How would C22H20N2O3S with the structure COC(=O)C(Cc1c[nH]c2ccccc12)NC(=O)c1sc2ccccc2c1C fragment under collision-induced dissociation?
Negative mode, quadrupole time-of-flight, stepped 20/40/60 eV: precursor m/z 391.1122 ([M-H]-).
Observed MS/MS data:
strong (>30%): 147.0276 [C9H7S-] 230.0284 [C12H8NO2S-] 262.0547 [C13H12NO3S-]
medium (5-30%): 98.9962 114.0198 [C4H4NO3-] 146.0198 [C9H6S-] 159.0273 [C10H7S-] 186.0384 [C11H8NS-] 391.1120 [C22H19N2O3S-]
weak (<5%): 101.0394 [C8H5-] 116.0505 [C8H6N-] 133.0119 [C8H5S-]
